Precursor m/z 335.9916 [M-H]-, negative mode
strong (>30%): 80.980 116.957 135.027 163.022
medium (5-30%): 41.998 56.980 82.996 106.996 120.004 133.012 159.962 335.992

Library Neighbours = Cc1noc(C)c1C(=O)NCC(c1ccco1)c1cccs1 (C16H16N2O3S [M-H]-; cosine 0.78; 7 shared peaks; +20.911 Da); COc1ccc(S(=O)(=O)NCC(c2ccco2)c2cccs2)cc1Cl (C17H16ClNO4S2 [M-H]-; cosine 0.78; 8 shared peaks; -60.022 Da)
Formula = C15H12ClNO2S2
Groups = amide; furan; thiophene; aryl chloride
Smiles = O=C(NCC(c1ccco1)c1cccs1)c1ccc(Cl)s1
Instrument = Orbitrap ID-X, MSn scans merged into one pseudo-MS2
Collision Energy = NCE 20/30/40/60 merged
